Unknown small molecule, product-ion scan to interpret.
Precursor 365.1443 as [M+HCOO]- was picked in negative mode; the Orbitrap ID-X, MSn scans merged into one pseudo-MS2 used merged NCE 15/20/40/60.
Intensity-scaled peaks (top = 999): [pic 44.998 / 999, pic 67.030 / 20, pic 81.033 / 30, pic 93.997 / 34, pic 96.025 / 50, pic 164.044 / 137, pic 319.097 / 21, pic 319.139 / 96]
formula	C13H19F3N4O2
smiles	CC1(C)CC(NC(=O)Nc2ccn(CC(F)(F)F)n2)CCO1
name	1-(2,2-dimethyloxan-4-yl)-3-[1-(2,2,2-trifluoroethyl)-1H-pyrazol-3-yl]urea
